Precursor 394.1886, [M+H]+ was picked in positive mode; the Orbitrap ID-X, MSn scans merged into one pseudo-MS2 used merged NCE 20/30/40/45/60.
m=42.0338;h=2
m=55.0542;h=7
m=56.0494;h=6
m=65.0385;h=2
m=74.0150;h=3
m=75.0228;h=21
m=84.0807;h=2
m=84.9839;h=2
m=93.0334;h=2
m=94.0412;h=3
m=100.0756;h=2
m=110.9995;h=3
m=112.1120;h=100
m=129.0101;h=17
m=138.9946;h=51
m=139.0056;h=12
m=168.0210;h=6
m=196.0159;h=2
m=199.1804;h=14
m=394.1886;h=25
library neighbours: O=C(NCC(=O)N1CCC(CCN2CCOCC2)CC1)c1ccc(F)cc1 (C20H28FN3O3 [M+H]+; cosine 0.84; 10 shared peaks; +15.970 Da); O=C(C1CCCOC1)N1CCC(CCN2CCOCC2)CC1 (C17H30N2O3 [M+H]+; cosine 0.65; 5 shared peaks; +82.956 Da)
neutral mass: 393.1819
formula: C20H28ClN3O3
diagnostic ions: 84.0807 = tetrahydropyridinium (piperidine type)
groups: amide, tertiary amine, benzene ring, piperidine, morpholine, aryl chloride
smiles: O=C(NCC(=O)N1CCC(CCN2CCOCC2)CC1)c1cccc(Cl)c1
